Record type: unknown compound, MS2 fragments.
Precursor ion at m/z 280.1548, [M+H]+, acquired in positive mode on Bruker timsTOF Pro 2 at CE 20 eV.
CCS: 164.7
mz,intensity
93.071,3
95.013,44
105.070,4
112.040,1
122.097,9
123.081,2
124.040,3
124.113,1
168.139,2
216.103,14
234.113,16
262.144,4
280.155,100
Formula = C15H21NO4
Smiles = CCOC1CC(O)C12CCN(C(=O)c1ccoc1)CC2
Name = 3-ethoxy-7-(furan-3-carbonyl)-7-azaspiro[3.5]nonan-1-ol
